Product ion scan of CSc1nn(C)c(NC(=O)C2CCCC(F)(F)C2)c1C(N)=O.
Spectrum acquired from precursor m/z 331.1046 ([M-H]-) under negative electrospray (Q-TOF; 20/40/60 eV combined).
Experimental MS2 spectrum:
| m/z | rel. int. |
|---|---|
| 331.1053 | 100 |
| 285.1177 | 43 |
| 139.0623 | 28 |
| 265.1112 | 16 |
| 185.0502 | 16 |
| 121.0517 | 14 |
| 311.0992 | 13 |
| 313.0949 | 6 |
| 154.0077 | 5 |
| 127.0204 | 5 |
| 197.0141 | 5 |
| 79.0301 | 4 |
| 268.0933 | 4 |
| 247.1003 | 3 |
| 293.0886 | 2 |
CCS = 179.3
